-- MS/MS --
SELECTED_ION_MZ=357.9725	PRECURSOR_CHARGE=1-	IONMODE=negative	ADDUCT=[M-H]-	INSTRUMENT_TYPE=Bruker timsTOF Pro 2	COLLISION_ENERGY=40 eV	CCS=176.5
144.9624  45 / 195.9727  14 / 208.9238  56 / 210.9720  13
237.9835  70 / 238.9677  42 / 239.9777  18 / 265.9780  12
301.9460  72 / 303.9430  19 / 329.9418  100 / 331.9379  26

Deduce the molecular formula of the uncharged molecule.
C14H11Cl2NO4S
Resolved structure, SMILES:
O=S(=O)(Nc1ccc2c(c1)OCCO2)c1cc(Cl)cc(Cl)c1
